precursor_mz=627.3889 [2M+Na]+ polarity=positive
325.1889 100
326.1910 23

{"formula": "C18H26N2O2", "fragments": "325.1889 C18H26N2NaO2+", "instrument": "Bruker timsTOF Pro 2", "collision_energy": "60 eV", "ccs": "272.6"}
